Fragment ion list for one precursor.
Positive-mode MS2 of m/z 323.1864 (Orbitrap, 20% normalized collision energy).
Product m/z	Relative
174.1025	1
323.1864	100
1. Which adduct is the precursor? [M+H]+
2. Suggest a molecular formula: C19H22N4O
3. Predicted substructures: methoxy, aniline nitrogen, benzene ring, piperazine, imidazole
4. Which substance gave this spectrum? 2-[4-(3-methoxyphenyl)piperazin-1-yl]-1-methyl-1H-1,3-benzodiazole
5. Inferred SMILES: COc1cccc(N2CCN(c3nc4ccccc4n3C)CC2)c1
